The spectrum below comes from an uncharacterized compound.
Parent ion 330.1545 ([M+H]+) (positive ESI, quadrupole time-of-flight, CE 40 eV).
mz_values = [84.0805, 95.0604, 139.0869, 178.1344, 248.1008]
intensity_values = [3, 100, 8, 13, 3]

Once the [M+H]+ adduct is accounted for, M = 330.1545 - 1.0073 = 329.1472 Da.
Of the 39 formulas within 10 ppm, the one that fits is C14H18F3N5O (+2.7 ppm, RDBE 7).
MS2 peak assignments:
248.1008 C10H13F3N3O+, loss of C4H6N2
178.1344 C10H16N3+, loss of C4H3F3N2O
139.0869 C7H11N2O+, loss of C7H8F3N3
95.0604 C5H7N2+, loss of C9H12F3N3O
Record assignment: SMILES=Cn1nccc1CN1CCCCC1c1nnc(CC(F)(F)F)o1; formula=C14H18F3N5O
